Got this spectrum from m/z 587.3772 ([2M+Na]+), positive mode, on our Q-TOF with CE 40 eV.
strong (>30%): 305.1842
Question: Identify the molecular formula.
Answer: C15H26N2O3
Question: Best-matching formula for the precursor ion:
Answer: C30H52N4NaO6+
